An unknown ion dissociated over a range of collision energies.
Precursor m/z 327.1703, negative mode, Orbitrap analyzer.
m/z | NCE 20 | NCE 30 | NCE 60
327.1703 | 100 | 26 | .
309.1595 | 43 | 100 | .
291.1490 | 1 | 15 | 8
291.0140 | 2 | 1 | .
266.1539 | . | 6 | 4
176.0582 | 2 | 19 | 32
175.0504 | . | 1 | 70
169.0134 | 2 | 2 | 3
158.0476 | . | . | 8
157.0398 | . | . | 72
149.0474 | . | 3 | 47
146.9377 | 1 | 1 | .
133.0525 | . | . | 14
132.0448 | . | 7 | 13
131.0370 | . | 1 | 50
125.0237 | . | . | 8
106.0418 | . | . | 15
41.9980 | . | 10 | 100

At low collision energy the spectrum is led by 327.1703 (C19H23N2O3-); at high energy, 41.9980 (CNO-) takes over.
{"adduct": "[M-H]-", "fragments": "309.1595 C19H21N2O2-; 291.1490 C19H19N2O-; 176.0582 C9H8N2O2-; 175.0504 C9H7N2O2-; 157.0398 C9H5N2O-; 149.0474 C8H7NO2-; 133.0525 C8H7NO-; 132.0448 C8H6NO-", "formula": "C19H24N2O3", "class": "Benzenoids > Benzene and substituted derivatives > Benzoic acids and derivatives", "name": "labetalol", "smiles": "CC(CCc1ccccc1)NCC(O)c1ccc(O)c(C(N)=O)c1"}
